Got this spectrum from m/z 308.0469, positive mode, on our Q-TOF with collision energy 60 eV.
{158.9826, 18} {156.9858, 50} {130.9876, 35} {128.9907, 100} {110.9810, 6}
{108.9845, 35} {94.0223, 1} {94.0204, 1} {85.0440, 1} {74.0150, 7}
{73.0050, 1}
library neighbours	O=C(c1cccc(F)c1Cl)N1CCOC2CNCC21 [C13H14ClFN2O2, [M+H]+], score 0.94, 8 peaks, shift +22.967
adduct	[M+H-NH3]+
candidate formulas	C17H13N2O3P (-0.6 ppm), C15H17Cl2F3 (+0.7 ppm), C14H11F3N4S (+1.6 ppm), C13H13ClF4N2O (+2.8 ppm), C19H8N4O2 (+4.5 ppm); 92 CHNOPSFCl formulas within 10 ppm
formula	C13H13ClF4N2O
precursor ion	C13H11ClF4NO+
smiles	NC1CCC(C(F)(F)F)N(C(=O)c2ccc(Cl)cc2F)C1
